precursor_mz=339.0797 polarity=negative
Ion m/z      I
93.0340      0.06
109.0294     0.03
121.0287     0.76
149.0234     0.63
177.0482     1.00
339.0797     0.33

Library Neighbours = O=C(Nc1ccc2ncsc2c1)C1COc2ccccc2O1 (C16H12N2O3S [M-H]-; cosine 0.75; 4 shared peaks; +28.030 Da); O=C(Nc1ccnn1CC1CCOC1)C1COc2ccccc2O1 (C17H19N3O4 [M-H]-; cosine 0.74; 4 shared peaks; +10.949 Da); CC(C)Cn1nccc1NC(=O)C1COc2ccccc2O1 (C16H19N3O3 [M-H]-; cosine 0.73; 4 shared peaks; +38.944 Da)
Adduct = [M-H]-
Candidate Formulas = C13H16F4N2O2S (+0.3 ppm), C15H20ClF3OS (-1.7 ppm), C10H12N8O6 (-3.0 ppm), C10H17F5N2O3S (-3.0 ppm), C18H16N2O3S (-3.5 ppm); 48 CHNOPSFCl formulas within 5 ppm
Formula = C18H16N2O3S
Precursor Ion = C18H15N2O3S-
Rdbe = 12
Smiles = CCc1cccc2sc(NC(=O)C3COc4ccccc4O3)nc12
Instrument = Orbitrap ID-X
Collision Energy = NCE 30%
